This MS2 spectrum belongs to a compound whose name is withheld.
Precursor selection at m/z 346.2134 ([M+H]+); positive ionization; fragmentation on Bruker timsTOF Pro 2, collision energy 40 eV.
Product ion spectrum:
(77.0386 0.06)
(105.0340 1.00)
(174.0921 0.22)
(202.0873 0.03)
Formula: C19H27N3O3
Rdbe: 8
Smiles: CCN(CC)C(=O)CN(C)C(=O)C1CCCN1C(=O)c1ccccc1
